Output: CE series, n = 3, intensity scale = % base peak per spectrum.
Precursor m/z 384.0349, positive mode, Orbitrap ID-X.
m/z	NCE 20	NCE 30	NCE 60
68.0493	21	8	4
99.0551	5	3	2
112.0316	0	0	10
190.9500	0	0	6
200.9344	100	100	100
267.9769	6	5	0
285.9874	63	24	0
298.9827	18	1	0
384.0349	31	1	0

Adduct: [M+H]+
Fragments: 285.9874 C11H10BrFNO2+; 200.9344 C7H3BrFO+; 68.0493 C4H6N+
Formula: C15H15BrFN3O3
Smiles: CCc1nnc(C2CC(O)CN2C(=O)c2cc(F)cc(Br)c2)o1
